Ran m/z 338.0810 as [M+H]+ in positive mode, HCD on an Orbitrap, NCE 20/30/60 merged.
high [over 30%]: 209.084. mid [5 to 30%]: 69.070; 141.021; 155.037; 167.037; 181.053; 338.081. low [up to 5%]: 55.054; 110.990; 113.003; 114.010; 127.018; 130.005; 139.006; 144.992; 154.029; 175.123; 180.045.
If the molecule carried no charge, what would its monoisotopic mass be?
337.0749
Precursor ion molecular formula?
C16H18Cl2N3O+
List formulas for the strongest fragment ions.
209.084 C11H14ClN2+, 181.053 C9H10ClN2+, 155.037 C7H8ClN2+, 141.021 C6H6ClN2+, 69.070 C5H9+
What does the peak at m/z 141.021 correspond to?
C6H6ClN2+
Which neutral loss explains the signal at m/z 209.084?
C5H4ClNO
Determine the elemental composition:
C16H17Cl2N3O
Unsaturation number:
9
Substructure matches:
aniline nitrogen, pyridine, piperidine, aryl chloride
Annotated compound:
3-chloro-4-(4-{[(3-chloropyridin-4-yl)oxy]methyl}piperidin-1-yl)pyridine
Deduced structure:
Clc1cnccc1OCC1CCN(c2ccncc2Cl)CC1
